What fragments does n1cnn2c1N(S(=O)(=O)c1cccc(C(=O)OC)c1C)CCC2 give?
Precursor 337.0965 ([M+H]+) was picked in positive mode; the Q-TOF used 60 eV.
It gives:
dominant (> 30 %) | 123.067 [C5H7N4+]
intermediate (5–30 %) | 70.041 [C2H4N3+] / 82.040 [C3H4N3+] / 84.056 [C3H6N3+] / 96.056 [C4H6N3+] / 97.064 / 109.052 [C4H5N4+]
